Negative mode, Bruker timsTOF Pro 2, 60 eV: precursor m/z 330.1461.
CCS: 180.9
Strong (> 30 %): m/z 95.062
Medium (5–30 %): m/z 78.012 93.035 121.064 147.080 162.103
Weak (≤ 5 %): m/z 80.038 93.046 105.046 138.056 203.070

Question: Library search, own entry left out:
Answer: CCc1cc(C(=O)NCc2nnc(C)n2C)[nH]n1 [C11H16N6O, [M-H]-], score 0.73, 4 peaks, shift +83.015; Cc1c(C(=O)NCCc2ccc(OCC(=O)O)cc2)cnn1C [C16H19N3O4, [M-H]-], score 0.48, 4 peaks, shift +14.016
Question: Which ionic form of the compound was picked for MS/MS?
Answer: [M-H]-
Question: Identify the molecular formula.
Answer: C17H21N3O4
Question: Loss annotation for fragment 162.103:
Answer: C8H8O4
Question: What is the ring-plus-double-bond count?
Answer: 9
Question: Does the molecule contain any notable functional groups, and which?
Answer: carboxylic acid; amide; pyrrolidine; furan; pyrazole
Question: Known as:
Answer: 5-[2-(1,5-dimethyl-1H-pyrazol-4-yl)pyrrolidine-1-carbonyl]-2-ethylfuran-3-carboxylic acid
Question: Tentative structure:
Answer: CCc1oc(C(=O)N2CCCC2c2cnn(C)c2C)cc1C(=O)O
